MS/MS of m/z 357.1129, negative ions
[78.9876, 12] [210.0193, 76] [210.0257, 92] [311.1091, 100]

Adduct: [M+HCOO]-
Formula: C14H20N2O4S
Smiles: CS(=O)(=O)c1ccc(CNC(=O)NCC2CCCO2)cc1
Name: 1-[(4-methanesulfonylphenyl)methyl]-3-[(oxolan-2-yl)methyl]urea
Instrument: Bruker timsTOF Pro 2
Collision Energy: stepped 20/40/60 eV
Ccs: 186.8
